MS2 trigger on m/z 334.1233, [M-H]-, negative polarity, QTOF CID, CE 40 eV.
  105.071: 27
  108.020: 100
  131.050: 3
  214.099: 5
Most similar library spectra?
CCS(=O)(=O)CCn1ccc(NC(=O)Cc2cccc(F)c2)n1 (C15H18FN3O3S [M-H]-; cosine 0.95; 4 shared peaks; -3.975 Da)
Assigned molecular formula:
C16H21N3O3S
For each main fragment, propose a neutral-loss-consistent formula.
214.099 C12H12N3O-, 131.050 C9H7O-, 108.020 C4H2N3O-, 105.071 C8H9-
Translate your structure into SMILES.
CCS(=O)(=O)CCn1cc(NC(=O)Cc2ccccc2C)cn1
